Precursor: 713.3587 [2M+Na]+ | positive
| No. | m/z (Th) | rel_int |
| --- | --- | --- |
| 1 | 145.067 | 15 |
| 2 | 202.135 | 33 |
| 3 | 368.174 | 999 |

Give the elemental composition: C22H23N3O. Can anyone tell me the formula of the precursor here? C44H46N6NaO2+. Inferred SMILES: N#Cc1ccccc1N1CCCN(C(=O)C2CC2c2ccccc2)CC1. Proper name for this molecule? 2-[4-(2-phenylcyclopropanecarbonyl)-1,4-diazepan-1-yl]benzonitrile. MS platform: Bruker timsTOF Pro 2. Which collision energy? 60 eV. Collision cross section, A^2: 269.1.
